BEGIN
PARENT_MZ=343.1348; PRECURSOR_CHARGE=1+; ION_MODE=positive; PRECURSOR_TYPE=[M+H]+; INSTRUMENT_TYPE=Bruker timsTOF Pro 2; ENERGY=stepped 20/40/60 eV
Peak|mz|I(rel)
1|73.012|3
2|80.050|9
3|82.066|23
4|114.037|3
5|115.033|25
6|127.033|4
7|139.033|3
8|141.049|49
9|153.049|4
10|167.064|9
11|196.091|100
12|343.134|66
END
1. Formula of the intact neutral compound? C16H18N6OS
2. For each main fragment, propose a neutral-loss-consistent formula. 196.091 C9H14N3S+; 167.064 C8H11N2S+; 153.049 C7H9N2S+; 141.049 C6H9N2S+; 127.033 C5H7N2S+; 115.033 C4H7N2S+; 82.066 C5H8N+; 80.050 C5H6N+
3. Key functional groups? tertiary amine; pyridine; piperazine; thiazole
4. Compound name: 1-(4-methyl-1,3-thiazol-2-yl)-4-{[3-(pyridin-3-yl)-1,2,4-oxadiazol-5-yl]methyl}piperazine
5. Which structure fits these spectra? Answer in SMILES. Cc1csc(N2CCN(Cc3nc(-c4cccnc4)no3)CC2)n1
